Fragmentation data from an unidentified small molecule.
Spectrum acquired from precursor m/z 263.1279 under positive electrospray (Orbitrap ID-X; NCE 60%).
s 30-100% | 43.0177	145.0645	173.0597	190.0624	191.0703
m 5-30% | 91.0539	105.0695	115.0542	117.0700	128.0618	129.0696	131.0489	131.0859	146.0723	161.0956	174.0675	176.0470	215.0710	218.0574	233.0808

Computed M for [M+H]+: 263.1279 - 1.0073 = 262.1206
5 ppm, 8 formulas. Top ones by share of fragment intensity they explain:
C15H18O4 +0.4 ppm, 98%
C13H20F2OS +1.3 ppm, 57%
C8H18N6O2S -2.2 ppm, 72%
C10H19ClN4O2 +3.7 ppm, 68%
C9H19N4O3P +4.4 ppm, 94%
C15H18O4 (+0.4 ppm, RDBE 7) gives the best fit to the product ions.
Here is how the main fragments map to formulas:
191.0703 C11H11O3+, loss of C4H8O
190.0624 C11H10O3+, loss of C4H9O
173.0597 C11H9O2+, loss of C4H10O2
145.0645 C10H9O+, loss of C5H10O3
43.0177 C2H3O+, loss of C13H16O3
NP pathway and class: Terpenoids > Sesquiterpenoids
The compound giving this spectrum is 1-Dehydroperuvinine, C15H18O4, SMILES C1C(C)C2=CC(=O)C(O)C2(C)CC2C(=C)C(=O)OC12.
